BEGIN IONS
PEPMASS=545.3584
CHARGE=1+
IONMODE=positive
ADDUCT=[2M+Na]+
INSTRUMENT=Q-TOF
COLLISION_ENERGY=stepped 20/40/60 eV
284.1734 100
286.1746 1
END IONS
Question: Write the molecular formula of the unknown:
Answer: C15H23N3O
Question: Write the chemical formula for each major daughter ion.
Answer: 284.1734 C15H23N3NaO+
